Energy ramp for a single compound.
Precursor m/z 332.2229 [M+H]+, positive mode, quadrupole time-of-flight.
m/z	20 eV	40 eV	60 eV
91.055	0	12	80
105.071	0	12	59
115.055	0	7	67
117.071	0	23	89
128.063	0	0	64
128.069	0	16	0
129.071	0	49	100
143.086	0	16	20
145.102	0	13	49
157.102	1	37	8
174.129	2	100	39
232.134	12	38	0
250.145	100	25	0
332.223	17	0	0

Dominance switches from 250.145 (C14H20NO3+) to 129.071 (C10H9+) across the collision energy range.
Give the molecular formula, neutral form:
C20H29NO3
Best-matching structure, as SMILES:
O=C(COC1CCCCC1)N1CCC(c2ccccc2)C(CO)C1
Library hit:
2-(cyclohexyloxy)-1-[(3R,4R)-3-(hydroxymethyl)-4-phenylpiperidin-1-yl]ethan-1-one
